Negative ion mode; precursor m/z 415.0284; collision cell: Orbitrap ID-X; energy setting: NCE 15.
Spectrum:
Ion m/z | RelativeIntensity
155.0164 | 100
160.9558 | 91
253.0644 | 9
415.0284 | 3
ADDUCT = [M-H]-
CANDIDATE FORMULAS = C13H8ClF3N8O3 (-0.8 ppm), C17H18Cl2N2O4S (-1.8 ppm), C19H11F3N4S2 (-4.9 ppm); 152 CHNOPSFCl formulas within 5 ppm
FORMULA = C17H18Cl2N2O4S
GROUPS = amide; sulfonamide; benzene ring; aryl chloride
SMILES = c1cc(S(=O)(=O)NNC(=O)CCCOc2ccc(Cl)cc2Cl)ccc1C
NAME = N'-[4-(2,4-dichlorophenoxy)butanoyl]-4-methylbenzenesulfonohydrazide
